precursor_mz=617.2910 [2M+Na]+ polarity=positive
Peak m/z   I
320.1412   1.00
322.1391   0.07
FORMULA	C14H23N3O2S
SMILES	Cc1cc(C(=O)NC(C)(C)C(=O)NCC(C)(C)C)ns1
INSTRUMENT	Bruker timsTOF Pro 2
COLLISION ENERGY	40 eV
CCS	254.5
